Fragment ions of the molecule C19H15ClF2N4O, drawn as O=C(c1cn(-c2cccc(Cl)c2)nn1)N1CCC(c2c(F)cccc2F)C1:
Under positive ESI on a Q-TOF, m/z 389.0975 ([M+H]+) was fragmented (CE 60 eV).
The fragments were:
* 111.0001 = 17
* 117.0577 = 21
* 123.0003 = 10
* 127.0360 = 100
* 145.0508 = 11
* 150.0111 = 25
* 178.0061 = 19
* 180.0217 = 21
